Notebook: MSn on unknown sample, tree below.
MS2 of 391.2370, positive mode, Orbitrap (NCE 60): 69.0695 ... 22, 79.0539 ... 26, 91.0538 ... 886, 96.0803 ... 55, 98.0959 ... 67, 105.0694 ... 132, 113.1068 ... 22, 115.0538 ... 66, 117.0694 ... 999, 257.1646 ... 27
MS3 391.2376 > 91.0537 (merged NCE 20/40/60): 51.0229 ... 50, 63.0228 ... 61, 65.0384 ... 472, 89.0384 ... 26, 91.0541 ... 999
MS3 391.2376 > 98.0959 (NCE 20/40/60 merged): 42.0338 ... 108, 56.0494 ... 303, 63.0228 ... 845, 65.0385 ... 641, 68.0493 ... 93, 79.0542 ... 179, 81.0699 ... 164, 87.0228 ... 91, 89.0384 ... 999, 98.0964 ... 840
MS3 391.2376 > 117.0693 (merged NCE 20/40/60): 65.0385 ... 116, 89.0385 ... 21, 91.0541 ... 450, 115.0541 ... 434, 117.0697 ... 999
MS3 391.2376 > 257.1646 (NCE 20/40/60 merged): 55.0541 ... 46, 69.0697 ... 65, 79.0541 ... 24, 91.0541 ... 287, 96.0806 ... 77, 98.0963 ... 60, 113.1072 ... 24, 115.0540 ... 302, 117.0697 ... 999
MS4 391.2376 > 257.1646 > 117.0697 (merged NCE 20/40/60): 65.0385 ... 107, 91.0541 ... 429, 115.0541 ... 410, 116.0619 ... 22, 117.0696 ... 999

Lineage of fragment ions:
C25H31N2O2+ -(C18H24N2O2)-> C7H7+
C25H31N2O2+ -(C19H19NO2)-> C6H12N+
C25H31N2O2+ -(C16H22N2O2)-> C9H9+
C25H31N2O2+ -(C9H10O)-> C16H21N2O+ -(C7H12N2O)-> C9H9+
ADDUCT: [M+H]+
FORMULA: C25H30N2O2
SMILES: CCC(CC)(C1=NC(Cc2ccccc2)CO1)C1=NC(Cc2ccccc2)CO1
